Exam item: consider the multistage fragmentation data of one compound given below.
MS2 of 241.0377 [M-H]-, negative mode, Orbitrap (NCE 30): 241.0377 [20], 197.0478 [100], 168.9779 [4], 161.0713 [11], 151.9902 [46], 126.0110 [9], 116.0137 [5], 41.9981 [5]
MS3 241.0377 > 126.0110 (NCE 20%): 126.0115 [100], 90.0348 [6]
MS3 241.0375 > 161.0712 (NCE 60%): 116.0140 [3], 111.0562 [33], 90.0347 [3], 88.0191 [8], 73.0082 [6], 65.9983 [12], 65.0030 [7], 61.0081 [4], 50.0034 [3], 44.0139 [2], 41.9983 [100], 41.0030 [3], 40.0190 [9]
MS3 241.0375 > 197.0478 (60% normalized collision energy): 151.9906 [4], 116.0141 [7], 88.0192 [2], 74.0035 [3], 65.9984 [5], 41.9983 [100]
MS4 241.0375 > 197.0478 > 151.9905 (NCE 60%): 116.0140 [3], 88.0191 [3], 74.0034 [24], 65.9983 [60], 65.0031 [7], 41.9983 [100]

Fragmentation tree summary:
C10H10ClN2O3- -(C4H5NO3)-> C6H5ClN-
C10H10ClN2O3- -(CHClO2)-> C9H9N2O-
C10H10ClN2O3- -(CO2)-> C9H10ClN2O- -(C2H7N)-> C7H3ClNO-
Proposed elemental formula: C10H11ClN2O3. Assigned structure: CN(C)C(=O)Nc1ccc(C(=O)O)c(Cl)c1. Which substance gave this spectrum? 2-chloro-4-[(dimethylcarbamoyl)amino]benzoic acid.
